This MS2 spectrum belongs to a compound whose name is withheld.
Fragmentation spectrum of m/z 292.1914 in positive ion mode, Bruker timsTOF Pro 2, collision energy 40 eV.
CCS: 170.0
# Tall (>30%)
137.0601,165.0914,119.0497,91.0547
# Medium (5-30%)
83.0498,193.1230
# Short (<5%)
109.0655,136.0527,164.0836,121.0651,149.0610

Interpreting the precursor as [M+H]+ gives M = 292.1914 - 1.0073, i.e. 291.1841 Da.
10 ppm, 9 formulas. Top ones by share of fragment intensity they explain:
C10H25N7OS 0.0 ppm, 73%
C17H25NO3 +2.3 ppm, 100%
C12H26ClN5O +5.3 ppm, 72%
The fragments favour C17H25NO3 (+2.3 ppm; RDBE 6).
Assign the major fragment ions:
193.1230 C12H17O2+, loss of C5H9NO
165.0914 C10H13O2+, loss of C7H13NO
137.0601 C8H9O2+, loss of C9H17NO
119.0497 C8H7O+, loss of C9H19NO2
109.0655 C7H9O+, loss of C10H17NO2
91.0547 C7H7+, loss of C10H19NO3; benzyl/tropylium
83.0498 C5H7O+, loss of C12H19NO2
The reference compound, CCOc1ccc(CCNC(=O)C2CC2C)cc1OCC, has the formula C17H25NO3.
